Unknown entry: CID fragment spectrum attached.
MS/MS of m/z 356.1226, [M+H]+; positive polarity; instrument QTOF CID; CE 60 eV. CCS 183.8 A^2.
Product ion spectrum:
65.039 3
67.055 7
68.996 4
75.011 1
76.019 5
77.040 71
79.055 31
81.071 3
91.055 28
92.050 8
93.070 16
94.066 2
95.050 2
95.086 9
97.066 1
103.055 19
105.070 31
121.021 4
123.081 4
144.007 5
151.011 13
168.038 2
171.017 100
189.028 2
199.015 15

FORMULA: C16H16F3N3O3
GROUPS: amide; alcohol; nitrile; pyridine; trifluoromethyl
SMILES: N#Cc1cc(C(=O)NC2CC(O)C23CCOCC3)cnc1C(F)(F)F
